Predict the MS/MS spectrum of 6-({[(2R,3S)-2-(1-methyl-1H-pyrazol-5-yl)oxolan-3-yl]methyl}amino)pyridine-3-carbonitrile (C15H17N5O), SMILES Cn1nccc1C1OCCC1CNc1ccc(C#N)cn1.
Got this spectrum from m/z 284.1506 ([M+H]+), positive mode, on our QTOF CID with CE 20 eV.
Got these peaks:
132.056 237
153.103 999
165.103 103
284.151 26
